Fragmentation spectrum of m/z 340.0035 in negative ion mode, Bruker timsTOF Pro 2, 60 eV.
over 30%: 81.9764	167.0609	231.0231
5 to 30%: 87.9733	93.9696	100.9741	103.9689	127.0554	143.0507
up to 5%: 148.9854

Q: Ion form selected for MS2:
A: [M-H]-
Q: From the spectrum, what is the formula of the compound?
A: C13H9F2N3O2S2
Q: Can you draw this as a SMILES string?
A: O=S(=O)(Nc1nnc(C(F)F)s1)c1cccc2ccccc12
Q: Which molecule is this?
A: N-[5-(difluoromethyl)-1,3,4-thiadiazol-2-yl]naphthalene-1-sulfonamide
